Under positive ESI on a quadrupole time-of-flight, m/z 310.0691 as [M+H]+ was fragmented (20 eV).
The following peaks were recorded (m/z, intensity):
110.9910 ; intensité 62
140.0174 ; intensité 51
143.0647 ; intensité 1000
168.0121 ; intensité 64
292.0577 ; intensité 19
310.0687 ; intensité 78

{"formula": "C13H15N3O2S2", "groups": "amide, thiophene, thiazole", "smiles": "C(NC(=O)c1ccsc1)C(=O)Nc1ncc(C(C)C)s1"}
